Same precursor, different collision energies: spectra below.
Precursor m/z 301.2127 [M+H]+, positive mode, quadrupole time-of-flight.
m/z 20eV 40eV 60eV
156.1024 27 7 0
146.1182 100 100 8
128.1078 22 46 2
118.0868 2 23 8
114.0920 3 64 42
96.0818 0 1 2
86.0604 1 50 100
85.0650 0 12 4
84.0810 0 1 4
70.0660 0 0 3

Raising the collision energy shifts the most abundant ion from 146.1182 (C7H16NO2+) to 86.0604 (C4H8NO+).
Which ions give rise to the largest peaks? 156.1024 C8H14NO2+, 146.1182 C7H16NO2+, 128.1078 C7H14NO+, 118.0868 C5H12NO2+, 114.0920 C6H12NO+, 86.0604 C4H8NO+, 85.0650 C5H9O+
Write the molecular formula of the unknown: C15H28N2O4
Please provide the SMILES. COCCC1COCCN1C(=O)C(C)NC(=O)C(C)(C)C
